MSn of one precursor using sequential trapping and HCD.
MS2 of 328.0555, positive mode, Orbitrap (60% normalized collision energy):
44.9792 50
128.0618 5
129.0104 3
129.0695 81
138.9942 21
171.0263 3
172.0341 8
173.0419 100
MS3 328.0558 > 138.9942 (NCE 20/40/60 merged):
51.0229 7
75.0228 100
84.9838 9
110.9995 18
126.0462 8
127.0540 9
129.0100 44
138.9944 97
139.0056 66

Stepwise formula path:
C18H15ClNOS+ -(C11H11NS)-> C7H4ClO+
1. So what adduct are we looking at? [M+H]+
2. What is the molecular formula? C18H14ClNOS
3. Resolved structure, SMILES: O=C(NCc1ccccc1-c1ccsc1)c1cccc(Cl)c1
